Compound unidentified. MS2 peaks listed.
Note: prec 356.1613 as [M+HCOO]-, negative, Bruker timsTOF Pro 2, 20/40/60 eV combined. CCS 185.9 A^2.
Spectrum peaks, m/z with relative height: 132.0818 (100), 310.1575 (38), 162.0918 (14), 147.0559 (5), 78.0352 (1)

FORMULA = C18H21N3O2
SMILES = c1ccccc1C1COCCN1C(=O)NC(C)c1cccnc1
NAME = 3-phenyl-N-[1-(pyridin-3-yl)ethyl]morpholine-4-carboxamide
